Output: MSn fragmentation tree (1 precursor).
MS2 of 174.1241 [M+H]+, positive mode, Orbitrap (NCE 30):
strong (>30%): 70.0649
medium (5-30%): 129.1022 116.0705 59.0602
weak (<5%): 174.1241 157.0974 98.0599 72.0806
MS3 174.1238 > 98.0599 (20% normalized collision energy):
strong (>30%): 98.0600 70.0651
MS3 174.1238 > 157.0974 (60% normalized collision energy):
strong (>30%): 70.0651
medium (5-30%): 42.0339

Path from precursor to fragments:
C7H16N3O2+ -(C2H8N2O)-> C5H8NO+
C7H16N3O2+ -(H3N)-> C7H13N2O2+
Formula: C7H15N3O2
Class: Amino acids, peptides, and analogues
Smiles: CC(N)=NCCCC(N)C(=O)O
Name: N5-(1-Iminoethyl)ornithine
